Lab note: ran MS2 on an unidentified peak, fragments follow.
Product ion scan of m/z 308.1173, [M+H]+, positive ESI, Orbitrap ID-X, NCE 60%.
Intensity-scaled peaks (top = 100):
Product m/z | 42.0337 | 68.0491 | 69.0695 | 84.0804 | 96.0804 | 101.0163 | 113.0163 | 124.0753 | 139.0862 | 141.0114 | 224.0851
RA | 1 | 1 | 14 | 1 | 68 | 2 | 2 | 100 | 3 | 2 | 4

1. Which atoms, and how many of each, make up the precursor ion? C13H18N5O2S+
2. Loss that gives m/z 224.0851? C3H4N2O
3. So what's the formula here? C13H17N5O2S
4. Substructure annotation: amide, tertiary amine, piperidine, thiazole
5. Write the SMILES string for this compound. Cc1noc(C2CCCCN2CC(=O)Nc2nccs2)n1
